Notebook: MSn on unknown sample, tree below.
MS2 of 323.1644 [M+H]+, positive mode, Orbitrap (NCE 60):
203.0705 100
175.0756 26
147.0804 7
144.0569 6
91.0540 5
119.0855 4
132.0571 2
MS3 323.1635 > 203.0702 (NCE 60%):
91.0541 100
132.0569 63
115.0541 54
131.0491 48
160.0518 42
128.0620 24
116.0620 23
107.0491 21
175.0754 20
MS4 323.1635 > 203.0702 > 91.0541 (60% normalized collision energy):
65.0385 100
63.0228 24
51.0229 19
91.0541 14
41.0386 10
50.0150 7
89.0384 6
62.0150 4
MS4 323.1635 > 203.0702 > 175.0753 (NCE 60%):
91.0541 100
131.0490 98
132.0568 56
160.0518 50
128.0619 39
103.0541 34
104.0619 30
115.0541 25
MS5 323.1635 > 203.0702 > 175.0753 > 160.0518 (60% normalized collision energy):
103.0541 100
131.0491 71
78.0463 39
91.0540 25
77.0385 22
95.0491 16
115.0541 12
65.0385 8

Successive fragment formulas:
C21H23O3+ -(C9H12)-> C12H11O3+ -(C5H4O3)-> C7H7+
C21H23O3+ -(C9H12)-> C12H11O3+ -(CO)-> C11H11O2+ -(CH3)-> C10H8O2+
1. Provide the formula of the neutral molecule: C21H22O3
2. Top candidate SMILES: Cc1c(Cc2ccccc2)c(=O)oc2c(C)c(OC(C)C)ccc12
